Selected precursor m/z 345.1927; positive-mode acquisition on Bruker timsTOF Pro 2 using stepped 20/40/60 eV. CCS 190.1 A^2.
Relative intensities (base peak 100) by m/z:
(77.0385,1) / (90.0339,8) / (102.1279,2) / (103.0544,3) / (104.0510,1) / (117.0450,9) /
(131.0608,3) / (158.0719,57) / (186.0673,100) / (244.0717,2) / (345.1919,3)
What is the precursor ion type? [M+H]+
Which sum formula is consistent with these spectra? C18H24N4O3
Translate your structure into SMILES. Cc1nc(-c2cccc(C(=O)OCC(=O)N(C(C)C)C(C)C)c2)n[nH]1
